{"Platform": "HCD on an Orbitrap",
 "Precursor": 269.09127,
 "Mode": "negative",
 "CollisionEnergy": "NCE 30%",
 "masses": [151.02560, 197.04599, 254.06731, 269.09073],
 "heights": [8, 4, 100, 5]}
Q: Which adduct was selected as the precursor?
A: [M]-
Q: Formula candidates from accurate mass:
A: C10H15ClF3N3 (+0.2 ppm), C13H19NOS2 (-0.3 ppm), C9H16FNO7 (-1.3 ppm), C13H11N5O2 (-2.1 ppm), C10H17F2NO3S (+3.7 ppm); 9 CHNOPSFCl formulas within 5 ppm
Q: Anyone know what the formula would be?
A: C13H11N5O2
Q: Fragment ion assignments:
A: 254.06731 C12H8N5O2-
Q: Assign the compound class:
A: Pyrimidines and pyrimidine derivatives
Q: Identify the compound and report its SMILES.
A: O=c1nc2n(C)nc(-c3ccccc3)nc-2c(=O)n1C
